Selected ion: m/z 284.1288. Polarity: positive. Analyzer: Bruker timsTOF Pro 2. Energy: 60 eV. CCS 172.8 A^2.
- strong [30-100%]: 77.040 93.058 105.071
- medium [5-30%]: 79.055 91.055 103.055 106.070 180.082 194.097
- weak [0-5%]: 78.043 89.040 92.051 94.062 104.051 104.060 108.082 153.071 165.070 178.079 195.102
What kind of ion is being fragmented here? [M+H]+
Deduce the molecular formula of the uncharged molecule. C17H17NO3
Which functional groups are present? carboxylic acid, amide, benzene ring
Any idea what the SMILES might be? Cc1cccc(CC(=O)Nc2ccc(C)c(C(=O)O)c2)c1
